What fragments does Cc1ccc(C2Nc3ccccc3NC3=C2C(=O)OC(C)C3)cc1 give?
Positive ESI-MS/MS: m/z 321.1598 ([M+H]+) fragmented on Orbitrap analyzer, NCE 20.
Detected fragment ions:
strong, above 30% of base peak:
229.097 [C13H13N2O2+] 277.170 [C19H21N2+] 303.149 [C20H19N2O+] 321.160 [C20H21N2O2+]
medium, 5-30%:
119.060 [C7H7N2+] 185.107 [C12H13N2+] 211.086 [C13H11N2O+] 275.155 [C19H19N2+]
